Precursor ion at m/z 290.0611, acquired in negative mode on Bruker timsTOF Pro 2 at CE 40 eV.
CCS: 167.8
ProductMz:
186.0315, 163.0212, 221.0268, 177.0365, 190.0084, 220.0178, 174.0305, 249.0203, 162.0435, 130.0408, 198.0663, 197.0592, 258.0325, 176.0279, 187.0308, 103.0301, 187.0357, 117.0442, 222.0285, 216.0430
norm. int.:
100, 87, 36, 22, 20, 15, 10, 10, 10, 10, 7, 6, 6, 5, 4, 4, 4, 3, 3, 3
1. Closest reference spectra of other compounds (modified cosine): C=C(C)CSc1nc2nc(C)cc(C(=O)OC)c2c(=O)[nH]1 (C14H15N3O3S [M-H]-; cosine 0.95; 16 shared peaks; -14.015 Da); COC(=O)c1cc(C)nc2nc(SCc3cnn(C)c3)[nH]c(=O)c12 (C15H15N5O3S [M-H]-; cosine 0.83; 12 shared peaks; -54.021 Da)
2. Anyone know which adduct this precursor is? [M-H]-
3. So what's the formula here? C13H13N3O3S
4. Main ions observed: 249.0203 C10H7N3O3S-, 220.0178 C9H6N3O2S-, 190.0084 C8H4N3OS-, 186.0315 C9H4N3O2-, 174.0305 C8H4N3O2-
5. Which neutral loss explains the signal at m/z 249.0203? C3H5
6. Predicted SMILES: n1c(SCC=C)[nH]c(=O)c2c(C(=O)OC)cc(C)nc12
